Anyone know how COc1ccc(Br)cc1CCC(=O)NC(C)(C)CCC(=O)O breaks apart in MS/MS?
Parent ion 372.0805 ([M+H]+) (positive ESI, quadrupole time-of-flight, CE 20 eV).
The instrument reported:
**S, over 30%** 114.092	240.986
**M, 5 to 30%** 132.103	258.013	372.081	198.976
